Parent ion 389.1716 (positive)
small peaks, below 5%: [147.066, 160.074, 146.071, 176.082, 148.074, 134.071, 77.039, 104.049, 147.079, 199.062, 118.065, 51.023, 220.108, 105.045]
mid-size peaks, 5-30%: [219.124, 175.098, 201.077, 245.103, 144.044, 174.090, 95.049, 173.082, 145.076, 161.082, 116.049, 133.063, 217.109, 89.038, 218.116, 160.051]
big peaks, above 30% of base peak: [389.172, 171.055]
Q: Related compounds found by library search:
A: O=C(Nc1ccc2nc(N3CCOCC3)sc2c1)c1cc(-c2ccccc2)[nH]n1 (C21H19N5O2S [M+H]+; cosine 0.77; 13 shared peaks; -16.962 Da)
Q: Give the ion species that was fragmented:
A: [M+H]+
Q: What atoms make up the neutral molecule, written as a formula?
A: C21H20N6O2
Q: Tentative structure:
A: O=C(Nc1ccc2nc(N3CCOCC3)[nH]c2c1)c1cn[nH]c1-c1ccccc1
Q: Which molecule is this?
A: N-[2-(morpholin-4-yl)-1H-1,3-benzodiazol-5-yl]-3-phenyl-1H-pyrazole-4-carboxamide
Q: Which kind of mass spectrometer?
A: Orbitrap ID-X, MSn scans merged into one pseudo-MS2
Q: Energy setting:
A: merged NCE 20/40/60
